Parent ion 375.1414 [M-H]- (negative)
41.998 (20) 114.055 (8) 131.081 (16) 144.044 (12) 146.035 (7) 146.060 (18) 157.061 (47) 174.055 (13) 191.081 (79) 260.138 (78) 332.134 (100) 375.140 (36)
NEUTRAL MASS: 376.1495
CANDIDATE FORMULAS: C17H21FN6OS (+1.4 ppm), C10H29N6O3PS2 (+1.8 ppm), C16H20N6O5 (-2.2 ppm), C17H24N6S2 (-4.5 ppm); 53 CHNOPSFCl formulas within 5 ppm
FORMULA: C16H20N6O5
PRECURSOR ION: C16H19N6O5-
FRAGMENTS: 332.134 C15H18N5O4-; 131.081 C5H11N2O2-; 41.998 CNO-
NEUTRAL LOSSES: CHNO (isocyanic acid) to 332.134
GROUPS: carboxylic acid, amide, urea, benzene ring
SMILES: CC(C(=O)NC(CCCNC(N)=O)C(=O)O)n1nnc2ccccc2c1=O
NAME: N~5~-carbamoyl-N~2~-((2S)-2-(4-oxo-1,2,3-benzotriazin-3(4H)-yl)propanoyl)-L-ornithine
INSTRUMENT: Orbitrap ID-X
COLLISION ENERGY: NCE 20%
